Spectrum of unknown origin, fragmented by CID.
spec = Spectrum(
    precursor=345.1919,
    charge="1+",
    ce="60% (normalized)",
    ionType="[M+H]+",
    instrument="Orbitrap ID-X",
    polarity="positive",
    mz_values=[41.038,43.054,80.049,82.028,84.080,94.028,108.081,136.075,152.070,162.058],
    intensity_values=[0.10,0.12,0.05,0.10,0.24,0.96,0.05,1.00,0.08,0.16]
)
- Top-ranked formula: C18H24N4O3
- What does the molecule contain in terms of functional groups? amide; methoxy; pyrrolidine
- Structure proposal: CCCn1cccc1C(=O)N1CCC2CCC21c1nnc(COC)o1
